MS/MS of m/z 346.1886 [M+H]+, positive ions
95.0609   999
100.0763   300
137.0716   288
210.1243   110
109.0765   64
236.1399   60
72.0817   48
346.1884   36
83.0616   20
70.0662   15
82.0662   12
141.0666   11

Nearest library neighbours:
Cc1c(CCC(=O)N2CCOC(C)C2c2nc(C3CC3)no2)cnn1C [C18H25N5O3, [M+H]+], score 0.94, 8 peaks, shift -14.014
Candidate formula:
C17H23N5O3
Assign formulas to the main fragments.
210.1243 C10H16N3O2+, 137.0716 C7H9N2O+, 109.0765 C6H9N2+, 100.0763 C5H10NO+, 95.0609 C5H7N2+
Can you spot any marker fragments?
100.0763 = methylene-morpholinium
What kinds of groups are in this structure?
amide, morpholine, pyrazole
Predicted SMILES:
CC1CN(C(=O)CCc2ccnn2C)CC(c2nc(C3CC3)no2)O1
Which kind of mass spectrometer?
Bruker timsTOF Pro 2
CE:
40 eV
CCS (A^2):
175.3
